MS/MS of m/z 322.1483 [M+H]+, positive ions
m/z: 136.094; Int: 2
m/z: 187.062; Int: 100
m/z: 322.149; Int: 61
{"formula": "C15H17F2N5O", "fragments": "187.062 C9H7N4O+", "smiles": "CC1CN(C(=O)Nc2ccc(-n3cccn3)nc2)CCC1(F)F", "instrument": "Bruker timsTOF Pro 2", "collision_energy": "20 eV", "ccs": "177.2"}
